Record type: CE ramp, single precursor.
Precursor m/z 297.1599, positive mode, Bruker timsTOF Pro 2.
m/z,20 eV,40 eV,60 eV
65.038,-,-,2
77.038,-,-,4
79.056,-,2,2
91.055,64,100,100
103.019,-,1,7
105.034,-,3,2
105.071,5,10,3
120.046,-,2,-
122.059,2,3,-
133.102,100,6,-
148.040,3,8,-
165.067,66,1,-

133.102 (C10H13+) dominates at low energy and 91.055 (C7H7+) at high energy.
ADDUCT	[M+H]+
FRAGMENTS	165.067 C8H9N2O2+; 133.102 C10H13+; 91.055 C7H7+
FORMULA	C18H20N2O2
NAME	N1-(2-methyl-1-phenylpropyl)benzene-1,4-dicarboxamide
SMILES	c1(C(NC(=O)c2ccc(C(N)=O)cc2)C(C)C)ccccc1
